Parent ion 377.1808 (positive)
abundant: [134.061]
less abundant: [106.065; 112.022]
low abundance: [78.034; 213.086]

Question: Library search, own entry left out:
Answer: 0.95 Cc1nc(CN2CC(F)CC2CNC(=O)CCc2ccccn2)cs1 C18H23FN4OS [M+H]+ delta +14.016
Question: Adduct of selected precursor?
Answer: [M+H]+
Question: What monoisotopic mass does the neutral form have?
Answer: 376.1733
Question: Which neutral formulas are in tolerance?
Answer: C19H25FN4OS (+0.6 ppm), C21H28O4S (+7.2 ppm), C15H29N4O3PS (+9.9 ppm); 84 CHNOPSFCl formulas within 10 ppm
Question: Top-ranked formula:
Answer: C19H25FN4OS
Question: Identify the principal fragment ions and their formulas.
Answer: 213.086 C10H14FN2S+, 134.061 C8H8NO+, 112.022 C5H6NS+, 106.065 C7H8N+
Question: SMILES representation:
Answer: Cc1nc(CN2CC(F)CC2CN(C)C(=O)CCc2ccccn2)cs1
Question: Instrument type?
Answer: Bruker timsTOF Pro 2
Question: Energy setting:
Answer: 40 eV
Question: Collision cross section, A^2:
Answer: 183.0
